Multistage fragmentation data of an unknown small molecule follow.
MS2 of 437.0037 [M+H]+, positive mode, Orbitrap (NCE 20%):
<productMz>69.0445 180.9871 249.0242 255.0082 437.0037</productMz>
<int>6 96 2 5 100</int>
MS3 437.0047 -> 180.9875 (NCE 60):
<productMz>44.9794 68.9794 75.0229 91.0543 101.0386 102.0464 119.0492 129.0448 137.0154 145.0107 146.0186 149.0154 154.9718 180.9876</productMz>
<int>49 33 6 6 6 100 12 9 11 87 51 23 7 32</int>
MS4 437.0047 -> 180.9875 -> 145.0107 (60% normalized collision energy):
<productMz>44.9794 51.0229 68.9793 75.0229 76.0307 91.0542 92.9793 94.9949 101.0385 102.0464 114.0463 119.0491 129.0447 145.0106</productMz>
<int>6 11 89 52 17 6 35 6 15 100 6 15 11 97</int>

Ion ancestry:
C20H16Cl3N2OS+ -(C11H10Cl2N2O)-> C9H6ClS+ -(ClH)-> C9H5S+
Composition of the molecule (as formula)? C20H15Cl3N2OS
Propose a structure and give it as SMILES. Clc1ccc(C(Cn2ccnc2)OCc2csc3c(Cl)cccc23)c(Cl)c1
Q: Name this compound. Sertaconazole
